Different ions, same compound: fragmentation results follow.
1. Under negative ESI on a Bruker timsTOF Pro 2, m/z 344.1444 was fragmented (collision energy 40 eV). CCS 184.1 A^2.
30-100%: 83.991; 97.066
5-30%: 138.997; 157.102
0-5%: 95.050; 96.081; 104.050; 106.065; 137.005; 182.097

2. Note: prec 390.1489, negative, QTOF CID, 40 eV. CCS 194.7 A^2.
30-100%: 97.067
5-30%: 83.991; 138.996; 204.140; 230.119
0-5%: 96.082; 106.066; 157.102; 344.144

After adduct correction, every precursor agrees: 345.1517 from 344.1444 as [M-H]-; 345.1507 from 390.1489 as [M+HCOO]-.
{"formula": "C18H23N3O2S", "fragments": "from the [M+HCOO]- precursor, 230.119 C14H16NO2-; 204.140 C13H18NO-; 138.996 C5H3N2OS-; 97.067 C6H9O-; 83.991 C3H2NS-", "smiles": "O=C(NCc1nccs1)NC(c1ccccc1)C1(CO)CCCC1"}
